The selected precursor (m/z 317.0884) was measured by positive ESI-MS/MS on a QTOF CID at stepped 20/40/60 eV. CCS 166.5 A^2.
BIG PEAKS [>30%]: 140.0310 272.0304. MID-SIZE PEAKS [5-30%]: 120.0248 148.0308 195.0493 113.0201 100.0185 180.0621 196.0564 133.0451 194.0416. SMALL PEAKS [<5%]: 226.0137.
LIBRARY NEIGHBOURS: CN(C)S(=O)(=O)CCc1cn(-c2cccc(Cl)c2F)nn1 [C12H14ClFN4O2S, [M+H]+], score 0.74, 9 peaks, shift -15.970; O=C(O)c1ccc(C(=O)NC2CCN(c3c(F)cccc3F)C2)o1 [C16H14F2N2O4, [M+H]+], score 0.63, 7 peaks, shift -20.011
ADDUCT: [M+H]+
FORMULA: C12H14F2N4O2S
FRAGMENTS: 272.0304 C10H8F2N3O2S+; 113.0201 C6H3F2+
SMILES: CN(C)S(=O)(=O)CCc1cn(-c2c(F)cccc2F)nn1
